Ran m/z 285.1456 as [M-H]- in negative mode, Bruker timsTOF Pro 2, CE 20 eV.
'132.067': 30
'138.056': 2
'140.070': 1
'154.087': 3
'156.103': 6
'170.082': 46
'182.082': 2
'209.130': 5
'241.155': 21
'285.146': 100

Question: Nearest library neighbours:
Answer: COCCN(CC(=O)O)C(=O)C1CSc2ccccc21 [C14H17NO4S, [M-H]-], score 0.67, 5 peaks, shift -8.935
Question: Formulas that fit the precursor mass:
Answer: C13H22N2O5 (0.0 ppm), C10H23FN2O6 (-4.0 ppm), C9H18N8O3 (+9.4 ppm); 18 CHNOPSFCl formulas within 10 ppm
Question: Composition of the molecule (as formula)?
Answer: C13H22N2O5
Question: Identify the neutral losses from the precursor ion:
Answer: CO2 (carbon dioxide) to 241.155
Question: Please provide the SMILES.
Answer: COCCC(NC(=O)C1CC(=O)N(C(C)C)C1)C(=O)O
